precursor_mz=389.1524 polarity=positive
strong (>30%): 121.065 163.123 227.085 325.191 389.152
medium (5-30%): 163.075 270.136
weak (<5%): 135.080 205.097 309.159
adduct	[M+H]+
neutral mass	388.1457
formula	C20H24N2O4S
precursor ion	C20H25N2O4S+
neutral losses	O2S (sulfur dioxide) to 325.191
groups	amide; methoxy; aniline nitrogen; sulfonamide; benzene ring
smiles	COc1ccc(CCC(=O)Nc2ccc(N3CCCCS3(=O)=O)cc2)cc1
instrument	Orbitrap ID-X
collision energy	20% (normalized)
